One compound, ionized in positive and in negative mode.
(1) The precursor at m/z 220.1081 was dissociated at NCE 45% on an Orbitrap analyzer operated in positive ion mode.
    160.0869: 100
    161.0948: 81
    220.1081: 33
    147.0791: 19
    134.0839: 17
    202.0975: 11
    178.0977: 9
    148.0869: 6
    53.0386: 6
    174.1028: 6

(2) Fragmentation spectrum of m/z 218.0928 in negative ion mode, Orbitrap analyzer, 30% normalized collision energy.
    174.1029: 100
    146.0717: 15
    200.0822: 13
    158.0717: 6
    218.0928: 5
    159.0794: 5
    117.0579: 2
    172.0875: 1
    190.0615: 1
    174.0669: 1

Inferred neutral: 219.1008 from 220.1081 as [M+H]+; 219.1001 from 218.0928 as [M-H]-
{"formula": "C11H13N3O2", "fragments": "from the [M-H]- precursor, 200.0822 C11H10N3O-, 174.1029 C10H12N3-, 159.0794 C9H9N3-, 158.0717 C9H8N3-, 146.0717 C8H8N3-", "smiles": "C(CC(=O)O)c1c(C)nc2ccnn2c1C"}
